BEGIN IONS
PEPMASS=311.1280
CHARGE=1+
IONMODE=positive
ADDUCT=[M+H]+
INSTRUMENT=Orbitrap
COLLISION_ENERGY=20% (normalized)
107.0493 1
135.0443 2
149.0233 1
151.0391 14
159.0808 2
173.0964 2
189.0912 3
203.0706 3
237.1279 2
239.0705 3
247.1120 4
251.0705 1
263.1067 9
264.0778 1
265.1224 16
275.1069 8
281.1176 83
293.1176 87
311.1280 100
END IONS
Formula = C19H18O4
Smiles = CC1Cc2ccc3c(c2C(O)C1)C(=O)c1cccc(O)c1C3O
